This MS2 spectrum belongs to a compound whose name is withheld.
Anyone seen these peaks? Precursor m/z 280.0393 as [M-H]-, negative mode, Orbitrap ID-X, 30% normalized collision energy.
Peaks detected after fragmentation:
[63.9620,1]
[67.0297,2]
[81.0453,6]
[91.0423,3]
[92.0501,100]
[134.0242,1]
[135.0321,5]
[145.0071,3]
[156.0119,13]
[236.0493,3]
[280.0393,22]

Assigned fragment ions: 156.0119 C6H6NO2S-, 92.0501 C6H6N-, 81.0453 C4H5N2-. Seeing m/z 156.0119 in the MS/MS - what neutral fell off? C5H4N2O2. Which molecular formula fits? C11H11N3O4S. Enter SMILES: Cn1ccc(S(=O)(=O)Nc2cccc(C(=O)O)c2)n1.
